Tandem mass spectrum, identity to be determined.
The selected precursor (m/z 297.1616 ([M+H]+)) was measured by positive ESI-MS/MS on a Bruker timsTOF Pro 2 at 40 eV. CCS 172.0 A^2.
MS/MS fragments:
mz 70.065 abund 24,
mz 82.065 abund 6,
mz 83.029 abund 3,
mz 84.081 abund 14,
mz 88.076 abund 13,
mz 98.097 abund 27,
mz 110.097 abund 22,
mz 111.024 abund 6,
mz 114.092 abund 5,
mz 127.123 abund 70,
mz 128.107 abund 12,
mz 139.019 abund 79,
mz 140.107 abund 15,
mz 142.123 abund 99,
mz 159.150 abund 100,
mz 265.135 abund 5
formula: C15H21FN2O3
smiles: COCCN1CCC(CNC(=O)c2cc(F)ccc2O)C1
name: 5-fluoro-2-hydroxy-N-{[1-(2-methoxyethyl)pyrrolidin-3-yl]methyl}benzamide
